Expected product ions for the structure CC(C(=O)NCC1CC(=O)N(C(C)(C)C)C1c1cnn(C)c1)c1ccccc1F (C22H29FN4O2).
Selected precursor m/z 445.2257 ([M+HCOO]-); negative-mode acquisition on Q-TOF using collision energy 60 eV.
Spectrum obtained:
[379.2163]=0.02
[146.0614]=1.00 (C9H8NO-)
[145.0536]=0.16
[145.0503]=0.07
[131.0369]=0.14
Collision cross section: 203.2
